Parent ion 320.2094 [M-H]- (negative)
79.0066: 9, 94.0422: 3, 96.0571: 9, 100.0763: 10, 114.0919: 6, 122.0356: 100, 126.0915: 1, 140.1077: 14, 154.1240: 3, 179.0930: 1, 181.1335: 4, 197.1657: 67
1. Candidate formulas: C16H27N5O2 (+0.6 ppm), C14H32N3O3P (-4.5 ppm), C14H26F3N5 (+8.2 ppm); 10 CHNOPSFCl formulas within 10 ppm
2. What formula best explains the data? C16H27N5O2
3. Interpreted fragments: 197.1657 C11H21N2O-; 140.1077 C8H14NO-; 122.0356 C5H4N3O-; 100.0763 C5H10NO-; 96.0571 C4H6N3-
4. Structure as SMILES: CC1CN(C(=O)C(C)(C)C)CC(C)N1C(=O)Cc1cnnn1C
5. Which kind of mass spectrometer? Bruker timsTOF Pro 2
6. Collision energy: 40 eV
7. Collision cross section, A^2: 185.8
